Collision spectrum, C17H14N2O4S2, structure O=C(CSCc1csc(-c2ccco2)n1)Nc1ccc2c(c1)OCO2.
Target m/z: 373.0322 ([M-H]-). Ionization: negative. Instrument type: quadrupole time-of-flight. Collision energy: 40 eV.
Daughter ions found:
major (>30%): 136.040 [C7H6NO2-]
moderate (5-30%): 95.014, 107.038 [C6H5NO-], 108.045 [C6H6NO-], 134.025 [C7H4NO2-], 209.015 [C9H7NO3S-]
minor (<5%): 65.998, 135.033 [C7H5NO2-]
CCS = 191.8
